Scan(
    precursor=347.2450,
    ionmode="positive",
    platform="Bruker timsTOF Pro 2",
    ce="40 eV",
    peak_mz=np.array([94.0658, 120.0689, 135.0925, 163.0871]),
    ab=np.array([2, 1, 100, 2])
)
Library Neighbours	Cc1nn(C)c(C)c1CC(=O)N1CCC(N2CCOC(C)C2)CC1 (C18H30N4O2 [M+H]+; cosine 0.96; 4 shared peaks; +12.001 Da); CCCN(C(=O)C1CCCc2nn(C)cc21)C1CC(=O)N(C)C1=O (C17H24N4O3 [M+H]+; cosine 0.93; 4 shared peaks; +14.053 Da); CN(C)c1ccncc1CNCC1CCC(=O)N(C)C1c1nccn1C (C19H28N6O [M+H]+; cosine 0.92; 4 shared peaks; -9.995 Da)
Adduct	[M+H]+
Candidate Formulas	C19H30N4O2 (+2.4 ppm), C16H34N4O2S (-7.3 ppm), C16H31F5N2 (-8.7 ppm), C24H30N2 (-9.2 ppm); 16 CHNOPSFCl formulas within 10 ppm
Formula	C19H30N4O2
Fragments	135.0925 C8H11N2+
Smiles	Cn1cc2c(n1)CCCC2C(=O)N(CCC1CCCCC1)CC(N)=O
Name	2-[N-(2-cyclohexylethyl)-1-(2-methyl-4,5,6,7-tetrahydro-2H-indazol-4-yl)formamido]acetamide
